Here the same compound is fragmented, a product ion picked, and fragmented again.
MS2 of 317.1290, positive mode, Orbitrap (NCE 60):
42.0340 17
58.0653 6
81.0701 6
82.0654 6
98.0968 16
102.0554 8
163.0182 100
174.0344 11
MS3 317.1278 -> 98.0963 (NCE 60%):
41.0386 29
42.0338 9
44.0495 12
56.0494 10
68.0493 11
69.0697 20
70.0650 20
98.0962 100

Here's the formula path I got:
C12H21N4O4S+ -(C6H9N3O4S)-> C6H12N+
Q: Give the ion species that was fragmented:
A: [M+H]+
Q: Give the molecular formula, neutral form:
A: C12H20N4O4S
Q: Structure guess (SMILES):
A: COC(=O)N1CCC(CNS(=O)(=O)c2cn(C)cn2)CC1
